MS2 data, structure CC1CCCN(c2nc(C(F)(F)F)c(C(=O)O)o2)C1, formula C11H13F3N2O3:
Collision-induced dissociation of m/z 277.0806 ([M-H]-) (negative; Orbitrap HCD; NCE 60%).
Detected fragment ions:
tall (above 30% of base peak) at m/z 68.9952 [CF3-],108.9901.
medium (5-30%) at m/z 75.9998,87.9998,185.0886 [C9H11F2N2-].
short (below 5%) at m/z 145.0765 [C9H9N2-].
